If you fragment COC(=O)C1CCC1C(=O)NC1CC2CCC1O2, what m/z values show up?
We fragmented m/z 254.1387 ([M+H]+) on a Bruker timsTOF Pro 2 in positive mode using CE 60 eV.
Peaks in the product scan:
DOMINANT [above 30% of base peak] at m/z 77.039 [C6H5+] / 79.054 [C6H7+].
INTERMEDIATE [5-30%] at m/z 81.033 [C5H5O+].
MINOR [below 5%] at m/z 71.049 [C4H7O+] / 85.065 [C5H9O+] / 97.065 [C6H9O+] / 98.061 [C5H8NO+] / 113.060 [C6H9O2+].
Collision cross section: 157.9
